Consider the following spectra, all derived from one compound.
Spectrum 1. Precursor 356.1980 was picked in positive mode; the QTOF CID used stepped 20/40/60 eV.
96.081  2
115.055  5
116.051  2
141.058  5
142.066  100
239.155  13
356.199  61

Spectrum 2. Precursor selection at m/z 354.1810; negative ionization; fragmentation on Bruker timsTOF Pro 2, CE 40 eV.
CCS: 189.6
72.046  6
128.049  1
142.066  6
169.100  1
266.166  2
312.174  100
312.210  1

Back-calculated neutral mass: 355.1907 from 356.1980 as [M+H]+, 355.1883 from 354.1810 as [M-H]-.
Formula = C20H25N3O3
Fragments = from the [M+H]+ precursor, 239.155 C16H19N2+; 142.066 C10H8N+; 141.058 C10H7N+
Smiles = CC(=O)N(CC(=O)O)C1CCCN(Cc2cccc3cccnc23)CC1
Name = 2-(N-{1-[(quinolin-8-yl)methyl]azepan-4-yl}acetamido)acetic acid
